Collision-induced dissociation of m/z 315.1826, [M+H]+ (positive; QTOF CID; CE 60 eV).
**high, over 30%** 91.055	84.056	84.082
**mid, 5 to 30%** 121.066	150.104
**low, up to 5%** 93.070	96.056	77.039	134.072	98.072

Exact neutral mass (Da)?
314.1743
Precursor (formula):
C17H23N4O2+
Determine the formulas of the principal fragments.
91.055 C7H7+; 84.082 C5H10N+; 84.056 C3H6N3+
m/z 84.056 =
C3H6N3+
Product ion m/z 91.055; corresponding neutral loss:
C10H16N4O2
Are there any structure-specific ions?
91.055 = benzyl/tropylium, 84.082 = tetrahydropyridinium (piperidine type)
Formula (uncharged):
C17H22N4O2
DBE:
9
Which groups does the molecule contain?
amide; methoxy; benzene ring; piperidine
Structural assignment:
COc1ccccc1CC(=O)N1CCCCC1c1n[nH]c(C)n1
